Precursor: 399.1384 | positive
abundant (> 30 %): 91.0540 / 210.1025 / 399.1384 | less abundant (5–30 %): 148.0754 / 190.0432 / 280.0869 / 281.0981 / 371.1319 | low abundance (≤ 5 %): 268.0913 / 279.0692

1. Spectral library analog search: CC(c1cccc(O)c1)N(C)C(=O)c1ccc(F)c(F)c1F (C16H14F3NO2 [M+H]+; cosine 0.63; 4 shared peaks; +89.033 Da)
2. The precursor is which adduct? [M+H]+
3. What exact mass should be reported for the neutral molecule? 398.1314
4. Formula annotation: C22H18N6S
5. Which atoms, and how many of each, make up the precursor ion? C22H19N6S+
6. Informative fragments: 91.0540 = benzyl/tropylium
7. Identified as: 1-{[5-(benzylsulfanyl)-4-phenyl-4H-1,2,4-triazol-3-yl]methyl}-1H-benzotriazole
8. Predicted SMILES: C(c1nnc(SCc2ccccc2)n1-c1ccccc1)n1nnc2ccccc21
9. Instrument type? Orbitrap ID-X
10. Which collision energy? NCE 20%
